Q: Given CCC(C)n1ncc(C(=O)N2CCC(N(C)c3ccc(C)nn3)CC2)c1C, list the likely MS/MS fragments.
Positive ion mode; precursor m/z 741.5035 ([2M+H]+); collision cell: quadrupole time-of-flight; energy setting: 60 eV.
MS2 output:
above 30% of base peak: 165.103 [C9H13N2O+]
5-30%: 109.041 [C5H5N2O+] 233.142 371.258 [C20H31N6O+]
CCS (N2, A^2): 268.5
